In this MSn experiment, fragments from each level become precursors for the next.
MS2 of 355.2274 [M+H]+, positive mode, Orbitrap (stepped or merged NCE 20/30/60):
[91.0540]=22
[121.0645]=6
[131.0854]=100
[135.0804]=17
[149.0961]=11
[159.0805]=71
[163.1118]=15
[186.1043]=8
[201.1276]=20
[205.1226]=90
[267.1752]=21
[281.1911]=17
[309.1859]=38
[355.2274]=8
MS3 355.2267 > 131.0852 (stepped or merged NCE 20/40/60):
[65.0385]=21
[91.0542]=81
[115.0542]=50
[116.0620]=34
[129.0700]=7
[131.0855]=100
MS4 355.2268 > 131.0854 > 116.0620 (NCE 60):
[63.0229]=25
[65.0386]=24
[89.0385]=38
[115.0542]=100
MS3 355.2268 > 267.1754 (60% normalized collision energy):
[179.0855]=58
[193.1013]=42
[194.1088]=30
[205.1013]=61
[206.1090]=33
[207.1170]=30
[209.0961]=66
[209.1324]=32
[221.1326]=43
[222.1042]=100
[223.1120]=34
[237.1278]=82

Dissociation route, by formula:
C23H31O3+ -(C13H20O3)-> C10H11+ -(CH3)-> C9H8+
C23H31O3+ -(C4H8O2)-> C19H23O+
FORMULA	C23H30O3
CLASS	Lipids and lipid-like molecules > Prenol lipids > Retinoids
NAME	etretinate
SMILES	CCOC(=O)C=C(C)C=CC=C(C)C=Cc1c(C)cc(OC)c(C)c1C
